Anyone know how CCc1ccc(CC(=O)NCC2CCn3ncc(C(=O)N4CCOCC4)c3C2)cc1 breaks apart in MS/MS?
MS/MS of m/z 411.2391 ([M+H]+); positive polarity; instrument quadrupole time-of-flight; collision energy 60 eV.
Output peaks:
m/z = 161.0713; int = 1.00; ann = C9H9N2O+
m/z = 119.0859; int = 0.37; ann = C9H11+
m/z = 133.0754; int = 0.18; ann = C8H9N2+
m/z = 117.0706; int = 0.12; ann = C9H9+
m/z = 91.0548; int = 0.11; ann = C7H7+
m/z = 238.1227; int = 0.10
m/z = 178.0985; int = 0.09; ann = C9H12N3O+
m/z = 106.0657; int = 0.08; ann = C7H8N+
m/z = 135.0920; int = 0.08; ann = C8H11N2+
m/z = 279.1512; int = 0.07; ann = C18H19N2O+
m/z = 131.0716; int = 0.07
m/z = 306.1602; int = 0.06; ann = C19H20N3O+
m/z = 277.1392; int = 0.05
m/z = 278.1652; int = 0.05; ann = C18H20N3+
m/z = 186.0910; int = 0.04; ann = C12H12NO+
m/z = 278.1324; int = 0.04; ann = C17H16N3O+
Ion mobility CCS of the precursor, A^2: 201.1
